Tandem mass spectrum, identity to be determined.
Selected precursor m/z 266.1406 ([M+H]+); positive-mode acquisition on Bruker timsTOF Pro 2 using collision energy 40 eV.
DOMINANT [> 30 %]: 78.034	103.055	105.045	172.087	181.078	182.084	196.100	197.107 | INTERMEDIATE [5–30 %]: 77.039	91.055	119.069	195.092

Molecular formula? C15H15N5
Give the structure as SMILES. c1ccc(NCc2cccc(Cn3cncn3)c2)nc1
